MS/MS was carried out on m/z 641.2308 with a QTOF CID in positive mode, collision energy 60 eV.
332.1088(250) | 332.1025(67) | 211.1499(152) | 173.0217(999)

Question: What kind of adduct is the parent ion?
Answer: [2M+Na]+
Question: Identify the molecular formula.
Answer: C15H19NO6
Question: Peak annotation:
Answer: 332.1088 C15H19NNaO6+, 173.0217 C8H6NaO3+
Question: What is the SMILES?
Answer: COc1cccc(C(=O)NC2(CC(=O)O)CCOCC2)c1O
